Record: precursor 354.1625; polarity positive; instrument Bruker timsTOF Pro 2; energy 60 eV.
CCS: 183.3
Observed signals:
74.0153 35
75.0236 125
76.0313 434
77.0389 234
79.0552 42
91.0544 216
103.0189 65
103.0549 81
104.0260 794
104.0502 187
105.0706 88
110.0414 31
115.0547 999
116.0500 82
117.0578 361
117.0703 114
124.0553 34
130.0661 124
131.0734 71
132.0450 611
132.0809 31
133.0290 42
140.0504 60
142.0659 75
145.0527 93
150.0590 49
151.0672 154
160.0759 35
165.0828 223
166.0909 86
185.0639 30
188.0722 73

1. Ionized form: [M+H]+
2. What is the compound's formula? C20H20FN3O2
3. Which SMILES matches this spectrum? CN1CCN(C(=O)c2cccc(C(=O)NC3CC3)c2)c2cc(F)ccc21
